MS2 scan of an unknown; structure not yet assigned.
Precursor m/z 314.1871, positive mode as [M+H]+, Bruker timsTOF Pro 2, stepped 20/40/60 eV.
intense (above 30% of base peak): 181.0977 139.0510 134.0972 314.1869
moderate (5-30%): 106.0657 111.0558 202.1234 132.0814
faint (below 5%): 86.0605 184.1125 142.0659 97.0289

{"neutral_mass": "313.1790", "formula": "C18H23N3O2", "groups": "amide; benzene ring", "smiles": "CC(C)c1noc(CCCC(=O)N2c3ccccc3CC2C)n1"}
